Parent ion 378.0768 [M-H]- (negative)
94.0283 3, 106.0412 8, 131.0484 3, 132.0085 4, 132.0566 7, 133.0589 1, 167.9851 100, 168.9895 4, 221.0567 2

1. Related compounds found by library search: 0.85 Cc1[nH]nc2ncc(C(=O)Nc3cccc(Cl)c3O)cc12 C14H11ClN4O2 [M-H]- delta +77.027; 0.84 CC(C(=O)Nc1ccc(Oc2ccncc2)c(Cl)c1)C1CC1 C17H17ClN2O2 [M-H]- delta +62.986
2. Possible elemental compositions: C19H14ClN5O2 (+1.3 ppm), C14H14ClF4N5O (+4.7 ppm), C20H9N7O2 (+6.1 ppm); 140 CHNOPSFCl formulas within 10 ppm
3. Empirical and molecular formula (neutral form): C19H14ClN5O2
4. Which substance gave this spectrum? N-[3-chloro-4-(pyridin-4-yloxy)phenyl]-3-methyl-2H-pyrazolo[3,4-b]pyridine-5-carboxamide
5. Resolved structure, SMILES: Cc1[nH]nc2ncc(C(=O)Nc3ccc(Oc4ccncc4)c(Cl)c3)cc12
6. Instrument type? Bruker timsTOF Pro 2
7. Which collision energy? 60 eV
8. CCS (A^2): 216.3
